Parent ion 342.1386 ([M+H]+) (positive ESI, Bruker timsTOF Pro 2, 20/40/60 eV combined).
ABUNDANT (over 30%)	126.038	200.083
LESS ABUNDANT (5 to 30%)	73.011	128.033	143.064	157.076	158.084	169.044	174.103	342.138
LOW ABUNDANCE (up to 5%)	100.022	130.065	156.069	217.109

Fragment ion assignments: 217.109 C11H13N4O+, 200.083 C11H10N3O+, 174.103 C10H12N3+, 169.044 C7H9N2OS+, 158.084 C10H10N2+, 157.076 C10H9N2+, 143.064 C6H11N2S+, 126.038 C6H8NS+. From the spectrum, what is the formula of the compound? C17H19N5OS. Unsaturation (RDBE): 11. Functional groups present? urea; benzene ring; imidazole; thiazole. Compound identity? 1-{[3-(1H-imidazol-1-yl)phenyl]methyl}-3-[1-(5-methyl-1,3-thiazol-2-yl)ethyl]urea. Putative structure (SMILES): Cc1cnc(C(C)NC(=O)NCc2cccc(-n3ccnc3)c2)s1.
